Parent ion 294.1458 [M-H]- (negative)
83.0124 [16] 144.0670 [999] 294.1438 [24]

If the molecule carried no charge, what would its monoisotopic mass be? 295.1532
Formula: C14H21N3O4
Q: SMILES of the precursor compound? Cc1nn(C)c(C)c1CC(=O)N1CCOCC1CC(=O)O
MS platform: Bruker timsTOF Pro 2
Which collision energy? stepped 20/40/60 eV
Collision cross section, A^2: 168.0
